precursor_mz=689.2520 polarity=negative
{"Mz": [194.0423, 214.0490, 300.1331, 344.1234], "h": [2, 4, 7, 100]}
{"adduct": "[2M-H]-", "neutral_mass": "345.1300", "formula": "C15H18F3N3O3", "fragments": "300.1331 C14H17F3N3O-, 214.0490 C10H7F3NO-", "groups": "carboxylic acid, amide, secondary amine, tertiary amine, benzene ring, piperazine, trifluoromethyl", "smiles": "O=C(O)c1ccc(C(=O)NCC(N2CCNCC2)C(F)(F)F)cc1", "instrument": "Bruker timsTOF Pro 2", "collision_energy": "40 eV", "ccs": "250.5"}
